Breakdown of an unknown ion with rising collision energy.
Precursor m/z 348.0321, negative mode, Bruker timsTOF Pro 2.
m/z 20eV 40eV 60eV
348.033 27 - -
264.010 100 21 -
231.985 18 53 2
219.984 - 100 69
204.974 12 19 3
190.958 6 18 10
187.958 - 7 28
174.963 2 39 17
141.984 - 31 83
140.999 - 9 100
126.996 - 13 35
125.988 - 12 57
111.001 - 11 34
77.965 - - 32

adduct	[M-H]-
fragments	264.010 C9H11ClNO4S-, 231.985 C8H7ClNO3S-, 219.984 C7H7ClNO3S-, 204.974 C7H6ClO3S-, 190.958 C6H4ClO3S-, 187.958 C6H3ClNO2S-, 174.963 C6H4ClO2S-, 126.996 C6H4ClO-
formula	C13H16ClNO6S
smiles	COc1cc(Cl)ccc1S(=O)(=O)N1CCOC(CC(=O)O)C1
